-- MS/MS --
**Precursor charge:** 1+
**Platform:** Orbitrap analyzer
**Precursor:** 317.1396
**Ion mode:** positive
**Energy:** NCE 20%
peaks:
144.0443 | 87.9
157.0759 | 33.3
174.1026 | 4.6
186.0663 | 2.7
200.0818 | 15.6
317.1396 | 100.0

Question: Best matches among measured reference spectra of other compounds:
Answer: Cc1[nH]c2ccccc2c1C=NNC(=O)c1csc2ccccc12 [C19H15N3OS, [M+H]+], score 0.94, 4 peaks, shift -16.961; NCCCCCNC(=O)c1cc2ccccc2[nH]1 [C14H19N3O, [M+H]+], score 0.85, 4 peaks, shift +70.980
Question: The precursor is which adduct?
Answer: [M+H]+
Question: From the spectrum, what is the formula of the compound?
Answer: C19H16N4O
Question: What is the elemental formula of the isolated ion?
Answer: C19H17N4O+
Question: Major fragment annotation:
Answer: 200.0818 C11H10N3O+, 174.1026 C10H12N3+, 157.0759 C10H9N2+, 144.0443 C9H6NO+
Question: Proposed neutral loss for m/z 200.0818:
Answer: C8H7N
Question: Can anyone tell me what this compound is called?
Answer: 1h-indole-7-carboxylic acid,[(1-methyl-1h-indol-3-yl)methylene]hydrazide
Question: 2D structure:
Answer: Cn1cc(C=NNC(=O)c2cccc3cc[nH]c23)c2ccccc21
